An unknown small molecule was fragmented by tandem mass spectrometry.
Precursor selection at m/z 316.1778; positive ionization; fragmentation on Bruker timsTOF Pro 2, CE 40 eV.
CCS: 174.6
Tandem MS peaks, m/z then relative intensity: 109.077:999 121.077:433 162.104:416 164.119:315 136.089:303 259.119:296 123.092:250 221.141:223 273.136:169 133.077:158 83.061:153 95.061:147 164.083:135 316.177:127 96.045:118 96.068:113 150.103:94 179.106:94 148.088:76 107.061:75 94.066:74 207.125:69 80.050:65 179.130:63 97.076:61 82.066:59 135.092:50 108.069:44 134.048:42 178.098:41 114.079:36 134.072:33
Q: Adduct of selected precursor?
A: [M+H]+
Q: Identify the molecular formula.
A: C16H21N5O2
Q: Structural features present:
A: amide; tertiary amine; pyridine; pyrrolidine; imidazole
Q: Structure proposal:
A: O(CC(=O)NC1CN(C)CC1c1cncn1C)c1cccnc1
